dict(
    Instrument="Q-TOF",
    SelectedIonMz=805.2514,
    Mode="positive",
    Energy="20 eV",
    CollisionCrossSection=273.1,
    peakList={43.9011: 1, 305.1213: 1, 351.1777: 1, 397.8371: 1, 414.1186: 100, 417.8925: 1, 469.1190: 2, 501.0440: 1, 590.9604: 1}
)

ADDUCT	[2M+Na]+
NEUTRAL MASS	391.1299
FORMULA	C19H22ClN3O4
PRECURSOR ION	C38H44Cl2N6NaO8+
